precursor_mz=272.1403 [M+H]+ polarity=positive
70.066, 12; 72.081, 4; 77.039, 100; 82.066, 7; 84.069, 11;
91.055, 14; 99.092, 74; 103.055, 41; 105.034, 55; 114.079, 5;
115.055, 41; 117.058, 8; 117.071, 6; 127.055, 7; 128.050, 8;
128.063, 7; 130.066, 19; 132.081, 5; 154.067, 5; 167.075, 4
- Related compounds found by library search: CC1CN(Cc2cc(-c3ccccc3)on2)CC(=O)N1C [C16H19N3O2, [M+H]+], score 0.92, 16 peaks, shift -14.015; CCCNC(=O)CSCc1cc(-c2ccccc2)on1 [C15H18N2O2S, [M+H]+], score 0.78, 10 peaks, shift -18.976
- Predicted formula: C15H17N3O2
- What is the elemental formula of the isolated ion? C15H18N3O2+
- Class-specific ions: 77.039 = phenyl
- In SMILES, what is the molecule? CC1CN(Cc2cc(-c3ccccc3)on2)CC(=O)N1
- What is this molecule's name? 6-methyl-4-[(5-phenyl-1,2-oxazol-3-yl)methyl]piperazin-2-one
- Instrument: Bruker timsTOF Pro 2
- Which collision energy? 60 eV
